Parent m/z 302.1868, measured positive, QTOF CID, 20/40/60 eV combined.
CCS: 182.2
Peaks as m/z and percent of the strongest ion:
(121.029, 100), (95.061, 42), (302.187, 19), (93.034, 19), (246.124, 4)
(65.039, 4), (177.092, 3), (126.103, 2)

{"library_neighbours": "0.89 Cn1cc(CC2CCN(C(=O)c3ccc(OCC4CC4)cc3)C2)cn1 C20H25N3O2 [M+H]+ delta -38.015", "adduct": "[M+H]+", "neutral_mass": "301.1790", "formula": "C17H23N3O2", "fragments": "246.124 C13H16N3O2+, 121.029 C7H5O2+, 95.061 C5H7N2+, 93.034 C6H5O+, 65.039 C5H5+", "smiles": "c1cc(C(=O)N(C)Cc2nccn2C)ccc1OC(C)(C)C"}
